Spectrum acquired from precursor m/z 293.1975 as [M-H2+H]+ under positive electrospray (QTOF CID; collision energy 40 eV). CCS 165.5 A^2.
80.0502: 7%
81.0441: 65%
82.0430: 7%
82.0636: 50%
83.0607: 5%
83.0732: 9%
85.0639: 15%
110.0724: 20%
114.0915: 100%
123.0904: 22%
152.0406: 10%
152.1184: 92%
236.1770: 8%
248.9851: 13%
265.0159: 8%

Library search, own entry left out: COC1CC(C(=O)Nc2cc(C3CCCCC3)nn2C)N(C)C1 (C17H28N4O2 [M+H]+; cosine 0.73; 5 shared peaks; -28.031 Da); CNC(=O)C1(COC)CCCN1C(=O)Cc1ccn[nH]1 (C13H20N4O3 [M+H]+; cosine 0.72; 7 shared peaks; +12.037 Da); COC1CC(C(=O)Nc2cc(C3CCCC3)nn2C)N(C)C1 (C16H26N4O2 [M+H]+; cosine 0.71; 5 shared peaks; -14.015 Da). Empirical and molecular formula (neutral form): C15H26N4O2. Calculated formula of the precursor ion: C15H25N4O2+. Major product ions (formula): 152.1184 C8H14N3+; 114.0915 C6H12NO+; 81.0441 C4H5N2+. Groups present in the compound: amide; methoxy; tertiary amine; pyrrolidine; pyrazole. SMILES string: CNC(=O)C1(COC)CCCN1Cc1ccn(C(C)C)n1.
